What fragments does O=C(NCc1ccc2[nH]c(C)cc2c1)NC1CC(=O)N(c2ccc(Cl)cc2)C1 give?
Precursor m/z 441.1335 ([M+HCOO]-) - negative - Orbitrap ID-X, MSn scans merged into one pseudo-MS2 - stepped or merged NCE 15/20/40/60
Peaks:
| MZ | int |
| :--- | :--- |
| 192.0218 | 100 |
| 395.1277 | 33 |
| 252.0542 | 9 |
| 44.9976 | 4 |
